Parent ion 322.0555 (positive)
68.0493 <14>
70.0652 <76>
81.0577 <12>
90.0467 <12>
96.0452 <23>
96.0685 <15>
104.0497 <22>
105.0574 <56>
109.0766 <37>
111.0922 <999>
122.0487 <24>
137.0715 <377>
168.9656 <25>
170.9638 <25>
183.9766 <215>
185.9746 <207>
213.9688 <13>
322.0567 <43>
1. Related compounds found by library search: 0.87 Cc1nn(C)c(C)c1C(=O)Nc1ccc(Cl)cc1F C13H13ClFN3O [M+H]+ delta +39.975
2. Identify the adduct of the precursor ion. [M+H]+
3. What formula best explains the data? C14H16BrN3O
4. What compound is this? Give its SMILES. Cc1nn(C)c(C)c1C(=O)Nc1ccc(Br)c(C)c1
5. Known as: N-(4-bromo-3-methylphenyl)-1,3,5-trimethyl-1H-pyrazole-4-carboxamide
6. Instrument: Bruker timsTOF Pro 2
7. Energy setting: 40 eV
8. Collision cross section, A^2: 172.1
